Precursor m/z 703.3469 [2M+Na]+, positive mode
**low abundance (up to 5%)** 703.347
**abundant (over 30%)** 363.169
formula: C20H24N2O3
instrument: Bruker timsTOF Pro 2
collision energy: 20/40/60 eV combined
ccs: 269.5
